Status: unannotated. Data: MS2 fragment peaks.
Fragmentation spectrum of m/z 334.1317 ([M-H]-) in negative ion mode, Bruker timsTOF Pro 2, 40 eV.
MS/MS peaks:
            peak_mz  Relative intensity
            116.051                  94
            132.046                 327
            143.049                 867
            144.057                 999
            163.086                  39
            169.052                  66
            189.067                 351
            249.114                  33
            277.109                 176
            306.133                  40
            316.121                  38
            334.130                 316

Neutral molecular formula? C18H17N5O2. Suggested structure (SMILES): CNC(=O)c1ccc(C)c(NC(=O)c2ccc(-c3ncn[nH]3)cc2)c1. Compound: N,4-dimethyl-3-[4-(1H-1,2,4-triazol-5-yl)benzamido]benzamide.
